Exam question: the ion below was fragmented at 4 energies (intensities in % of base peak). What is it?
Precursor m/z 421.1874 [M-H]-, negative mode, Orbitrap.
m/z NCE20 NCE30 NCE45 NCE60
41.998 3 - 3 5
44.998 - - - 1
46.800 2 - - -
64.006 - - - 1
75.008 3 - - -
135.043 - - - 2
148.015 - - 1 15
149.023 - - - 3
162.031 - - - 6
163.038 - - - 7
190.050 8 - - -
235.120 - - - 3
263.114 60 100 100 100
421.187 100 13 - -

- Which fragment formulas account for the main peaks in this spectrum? 148.015 C6H2N3O2-
- Suggest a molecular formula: C23H26N4O4
- What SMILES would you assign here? COc1ccc2ccccc2c1C1NC(=O)NC2=C1C(=O)N(CCN1CCOCC1)C2
